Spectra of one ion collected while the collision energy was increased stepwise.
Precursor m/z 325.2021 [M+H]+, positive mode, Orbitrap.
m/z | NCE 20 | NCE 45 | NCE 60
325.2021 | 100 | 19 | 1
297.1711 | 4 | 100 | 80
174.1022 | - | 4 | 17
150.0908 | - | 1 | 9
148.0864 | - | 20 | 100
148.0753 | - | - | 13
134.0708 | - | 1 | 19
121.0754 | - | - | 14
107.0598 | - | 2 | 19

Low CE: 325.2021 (C19H25N4O+) most intense. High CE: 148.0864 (C8H10N3+) most intense.
- Fragment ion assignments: 297.1711 C17H21N4O+; 174.1022 C10H12N3+; 148.0864 C8H10N3+; 148.0753 C9H10NO+; 134.0708 C7H8N3+; 121.0754 C7H9N2+; 107.0598 C6H7N2+
- Write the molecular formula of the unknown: C19H24N4O
- What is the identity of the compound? 4-cyclobutyl-6-[4-(3-methoxyphenyl)piperazin-1-yl]pyrimidine
- Propose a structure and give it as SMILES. COc1cccc(N2CCN(c3cc(C4CCC4)ncn3)CC2)c1
